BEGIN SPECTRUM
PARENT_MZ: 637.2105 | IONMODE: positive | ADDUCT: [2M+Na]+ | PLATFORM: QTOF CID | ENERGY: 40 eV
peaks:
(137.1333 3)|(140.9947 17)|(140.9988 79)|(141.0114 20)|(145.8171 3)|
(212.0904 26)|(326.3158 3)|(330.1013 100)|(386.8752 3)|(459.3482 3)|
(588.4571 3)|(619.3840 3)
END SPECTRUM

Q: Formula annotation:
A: C13H17N5O2S
Q: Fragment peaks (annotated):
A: 212.0904 C9H11N5Na+; 140.9988 C4H6NaO2S+
Q: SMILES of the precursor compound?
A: n1cccnc1Nc1c(C)nn(C2CCS(=O)(=O)C2)c1C
Q: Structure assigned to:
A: 3-{3,5-dimethyl-4-[(pyrimidin-2-yl)amino]-1H-pyrazol-1-yl}-1lambda6-thiolane-1,1-dione
